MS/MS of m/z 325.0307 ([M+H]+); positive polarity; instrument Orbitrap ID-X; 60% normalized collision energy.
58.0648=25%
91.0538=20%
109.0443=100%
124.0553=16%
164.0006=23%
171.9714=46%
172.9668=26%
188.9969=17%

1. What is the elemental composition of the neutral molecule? C15H11Cl2FN2O
2. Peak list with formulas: 171.9714 C7H4Cl2N+, 124.0553 C7H7FN+, 109.0443 C7H6F+, 91.0538 C7H7+
3. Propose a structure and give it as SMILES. O=C(Cc1ccc(F)cc1)NN=Cc1ccc(Cl)cc1Cl
